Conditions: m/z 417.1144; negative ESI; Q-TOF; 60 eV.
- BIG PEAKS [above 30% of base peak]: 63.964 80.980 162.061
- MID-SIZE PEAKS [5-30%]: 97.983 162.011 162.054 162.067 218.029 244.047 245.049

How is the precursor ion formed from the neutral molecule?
[M+HCOO]-
Formula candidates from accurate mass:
C20H16N6S (+1.3 ppm), C16H24N2O4S2 (-4.2 ppm), C22H16F4O (+6.6 ppm), C19H23F3S2 (-8.4 ppm), C21H21ClO4 (+9.0 ppm); 128 CHNOPSFCl formulas within 10 ppm
Suggest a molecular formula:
C16H24N2O4S2
Detected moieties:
amide; sulfonamide; piperidine; thiophene
Structure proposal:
CC1CCN(S(=O)(=O)c2ccc(C(=O)NCC3(C)COC3)s2)CC1
Which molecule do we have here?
N-[(3-methyloxetan-3-yl)methyl]-5-[(4-methylpiperidin-1-yl)sulfonyl]thiophene-2-carboxamide
